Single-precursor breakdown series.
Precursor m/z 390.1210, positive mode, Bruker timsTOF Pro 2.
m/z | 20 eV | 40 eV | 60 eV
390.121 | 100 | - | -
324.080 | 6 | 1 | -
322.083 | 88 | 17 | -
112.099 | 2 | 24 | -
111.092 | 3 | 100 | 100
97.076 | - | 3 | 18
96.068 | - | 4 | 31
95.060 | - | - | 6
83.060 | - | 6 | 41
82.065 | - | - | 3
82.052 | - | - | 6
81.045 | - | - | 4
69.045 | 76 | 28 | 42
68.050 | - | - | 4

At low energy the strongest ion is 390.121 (C15H19F3N5O2S+), but at high energy 111.092 (C6H11N2+) outgrows it.
Adduct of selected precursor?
[M+H]+
Suggest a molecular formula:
C15H18F3N5O2S
SMILES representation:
CCN1CCN(S(=O)(=O)c2ccc(C(F)(F)F)nc2)CC1c1ncc[nH]1
